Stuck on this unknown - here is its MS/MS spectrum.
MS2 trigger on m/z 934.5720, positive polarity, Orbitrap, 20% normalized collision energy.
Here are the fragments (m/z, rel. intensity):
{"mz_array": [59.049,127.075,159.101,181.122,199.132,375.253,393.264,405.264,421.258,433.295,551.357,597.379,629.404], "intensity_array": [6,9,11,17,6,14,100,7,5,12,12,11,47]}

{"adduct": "[M+NH4]+", "fragments": "551.357 C31H51O8+, 421.258 C24H37O6+, 405.264 C24H37O5+, 393.264 C23H37O5+, 159.101 C8H15O3+, 127.075 C7H11O2+, 59.049 C3H7O+", "formula": "C47H80O17", "rdbe": "8", "np_class": "Polyketides > Polyethers > Polyether ionophores", "smiles": "COC1CC(OC2CC(C3OC(C)(O)C(C)CC3C)OC2C2(C)CCC(C3(C)CCC4(CC(O)C(C)C(C(C)C5OC(O)(CC(=O)O)C(C)C(OC)C5OC)O4)O3)O2)OC(C)C1OC", "reported_from": "Actinomadura yumaensis"}
